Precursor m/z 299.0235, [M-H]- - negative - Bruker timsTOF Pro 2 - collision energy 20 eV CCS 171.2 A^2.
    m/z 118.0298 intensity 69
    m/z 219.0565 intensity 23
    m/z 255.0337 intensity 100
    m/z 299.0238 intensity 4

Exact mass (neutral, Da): 300.0302. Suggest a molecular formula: C15H9ClN2O3. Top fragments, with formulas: 255.0337 C14H8ClN2O-, 219.0565 C14H7N2O-. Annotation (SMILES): O=C(O)c1ccccc1-c1nc(-c2ccccc2Cl)no1.
